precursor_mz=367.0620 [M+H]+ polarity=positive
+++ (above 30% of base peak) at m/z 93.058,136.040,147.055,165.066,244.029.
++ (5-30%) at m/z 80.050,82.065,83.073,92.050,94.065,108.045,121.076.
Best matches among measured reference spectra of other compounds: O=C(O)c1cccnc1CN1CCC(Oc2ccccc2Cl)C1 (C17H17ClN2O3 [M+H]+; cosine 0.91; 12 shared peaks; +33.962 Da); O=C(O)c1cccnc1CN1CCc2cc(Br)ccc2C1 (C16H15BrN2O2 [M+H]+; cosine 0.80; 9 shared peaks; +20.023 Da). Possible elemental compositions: C17H12F2O7 (-1.1 ppm), C17H16Cl2N2O3 (+2.5 ppm), C12H21ClF2O4S2 (+2.6 ppm), C15H9F3N4O4 (-7.8 ppm); 169 CHNOPSFCl formulas within 10 ppm. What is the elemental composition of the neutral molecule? C17H16Cl2N2O3. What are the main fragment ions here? 244.029 C11H12Cl2NO+, 165.066 C8H9N2O2+, 136.040 C7H6NO2+. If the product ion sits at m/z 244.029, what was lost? C6H5NO2. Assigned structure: O=C(O)c1cccnc1CN1CCC(Oc2ccc(Cl)c(Cl)c2)C1. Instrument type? Bruker timsTOF Pro 2. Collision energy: 40 eV. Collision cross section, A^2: 184.6.
